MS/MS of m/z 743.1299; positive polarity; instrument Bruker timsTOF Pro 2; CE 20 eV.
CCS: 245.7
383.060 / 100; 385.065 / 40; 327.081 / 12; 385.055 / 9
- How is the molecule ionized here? [2M+Na]+
- Chemical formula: C18H17ClN2O2S
